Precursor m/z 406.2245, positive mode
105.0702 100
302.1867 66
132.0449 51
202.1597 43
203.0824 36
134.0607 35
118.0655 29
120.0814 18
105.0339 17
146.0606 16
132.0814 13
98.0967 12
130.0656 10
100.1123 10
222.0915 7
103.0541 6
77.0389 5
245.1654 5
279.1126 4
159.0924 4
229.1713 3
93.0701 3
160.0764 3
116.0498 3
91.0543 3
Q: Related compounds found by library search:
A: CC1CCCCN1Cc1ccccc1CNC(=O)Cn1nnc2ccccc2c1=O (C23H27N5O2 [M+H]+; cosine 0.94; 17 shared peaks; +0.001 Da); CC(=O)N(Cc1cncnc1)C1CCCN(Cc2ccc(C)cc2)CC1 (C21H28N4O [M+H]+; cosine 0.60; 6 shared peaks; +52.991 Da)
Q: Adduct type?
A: [M+H]+
Q: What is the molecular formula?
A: C23H27N5O2
Q: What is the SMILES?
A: CC1CCCN(Cc2ccccc2CNC(=O)Cn2nnc3ccccc3c2=O)C1
Q: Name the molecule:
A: N-({2-[(3-methylpiperidin-1-yl)methyl]phenyl}methyl)-2-(4-oxo-3,4-dihydro-1,2,3-benzotriazin-3-yl)acetamide
Q: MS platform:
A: Bruker timsTOF Pro 2
Q: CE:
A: 40 eV
Q: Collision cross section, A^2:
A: 191.9
